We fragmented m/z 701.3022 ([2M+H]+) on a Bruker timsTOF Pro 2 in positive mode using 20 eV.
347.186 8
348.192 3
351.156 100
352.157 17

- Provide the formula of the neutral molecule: C17H22N2O6
- Identify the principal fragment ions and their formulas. 351.156 C17H23N2O6+
